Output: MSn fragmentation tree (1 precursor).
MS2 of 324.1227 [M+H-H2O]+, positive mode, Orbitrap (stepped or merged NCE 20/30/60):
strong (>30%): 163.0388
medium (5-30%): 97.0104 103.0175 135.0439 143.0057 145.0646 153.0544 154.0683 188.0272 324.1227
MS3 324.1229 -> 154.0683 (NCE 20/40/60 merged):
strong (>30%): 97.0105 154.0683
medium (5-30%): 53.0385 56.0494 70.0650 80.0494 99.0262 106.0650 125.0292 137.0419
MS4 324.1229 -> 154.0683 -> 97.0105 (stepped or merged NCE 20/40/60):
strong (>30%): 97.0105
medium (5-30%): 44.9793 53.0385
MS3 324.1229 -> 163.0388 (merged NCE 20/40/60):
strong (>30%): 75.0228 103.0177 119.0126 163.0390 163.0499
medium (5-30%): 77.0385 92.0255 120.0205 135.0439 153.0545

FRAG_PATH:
C19H18NO4+ -(C10H11NO)-> C9H7O3+
1. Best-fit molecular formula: C19H19NO5
2. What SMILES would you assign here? COC(=O)c1ccc(C(=O)NCC2(O)CCOc3ccccc32)cc1
